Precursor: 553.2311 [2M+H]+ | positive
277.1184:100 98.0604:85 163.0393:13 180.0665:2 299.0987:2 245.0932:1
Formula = C14H16N2O4
Smiles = COC(=O)c1cccc(C(=O)NC2CC(=O)N(C)C2)c1
Name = methyl 3-[(1-methyl-5-oxopyrrolidin-3-yl)carbamoyl]benzoate
Instrument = Bruker timsTOF Pro 2
Collision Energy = 20/40/60 eV combined
Ccs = 215.8
